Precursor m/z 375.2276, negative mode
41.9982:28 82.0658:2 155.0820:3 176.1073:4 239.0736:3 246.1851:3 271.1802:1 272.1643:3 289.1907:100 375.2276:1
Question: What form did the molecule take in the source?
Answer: [M-H]-
Question: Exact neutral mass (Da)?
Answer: 376.2362
Question: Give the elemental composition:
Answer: C21H32N2O4
Question: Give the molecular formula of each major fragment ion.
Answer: 289.1907 C17H25N2O2-, 176.1073 C11H14NO-, 41.9982 CNO-
Question: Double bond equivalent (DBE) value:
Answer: 7
Question: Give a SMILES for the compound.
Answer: COC(=O)CCNC(=O)C(CC(C)C)NC(=O)c1ccc(C(C)(C)C)cc1
Question: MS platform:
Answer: Orbitrap ID-X, MSn scans merged into one pseudo-MS2
Question: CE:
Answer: stepped or merged NCE 15/20/40/60
